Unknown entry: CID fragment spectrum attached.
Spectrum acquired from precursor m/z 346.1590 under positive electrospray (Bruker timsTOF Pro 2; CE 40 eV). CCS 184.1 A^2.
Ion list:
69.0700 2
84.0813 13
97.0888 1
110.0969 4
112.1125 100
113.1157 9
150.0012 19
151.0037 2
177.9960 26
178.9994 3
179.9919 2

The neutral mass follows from [M+H]+ as 346.1590 - 1.0073 = 345.1517 Da.
We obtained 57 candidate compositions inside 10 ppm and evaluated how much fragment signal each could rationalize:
C12H22F3N3O5 +1.6 ppm, 91%
C18H23N3O2S +1.8 ppm, 91%
C10H19N9O5 +2.3 ppm, 81%
C10H27N5O4S2 +3.7 ppm, 79%
C13H24ClN7S +4.3 ppm, 81%
Candidates C18H23N3O2S and C12H22F3N3O5 explain the spectrum equally; C18H23N3O2S is correct (+1.8 ppm, RDBE 9).
Which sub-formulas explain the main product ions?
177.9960 C8H4NO2S+, loss of C10H20N2
150.0012 C7H4NOS+, loss of C11H20N2O
112.1125 C7H14N+, loss of C11H10N2O2S
110.0969 C7H12N+, loss of C11H12N2O2S
84.0813 C5H10N+, loss of C13H14N2O2S; tetrahydropyridinium (piperidine type)
It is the C18H23N3O2S compound drawn as CCN1CCC(N(C(=O)c2cnc(-c3ccco3)s2)C2CC2)CC1.
